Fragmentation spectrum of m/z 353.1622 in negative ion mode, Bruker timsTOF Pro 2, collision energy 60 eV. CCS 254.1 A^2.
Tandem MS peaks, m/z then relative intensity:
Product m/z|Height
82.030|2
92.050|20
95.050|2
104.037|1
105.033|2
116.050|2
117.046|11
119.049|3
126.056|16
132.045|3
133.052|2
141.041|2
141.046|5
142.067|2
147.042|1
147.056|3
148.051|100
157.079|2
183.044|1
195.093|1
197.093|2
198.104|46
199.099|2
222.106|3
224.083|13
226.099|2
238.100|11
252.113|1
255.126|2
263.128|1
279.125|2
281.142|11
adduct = [M-H]-
neutral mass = 354.1692
precursor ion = C19H21N4O3-
fragments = 281.142 C16H17N4O-; 238.100 C14H12N3O-; 224.083 C13H10N3O-; 198.104 C12H12N3-; 148.051 C7H6N3O-; 141.046 C9H5N2-; 126.056 C6H8NO2-; 92.050 C6H6N-
formula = C19H22N4O3
rdbe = 11
groups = carboxylic acid; amide; tertiary amine; benzene ring; pyrrolidine; pyrazole
smiles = O=C(CN1CCCC1C(=O)O)Nc1cc(C2CC2)nn1-c1ccccc1
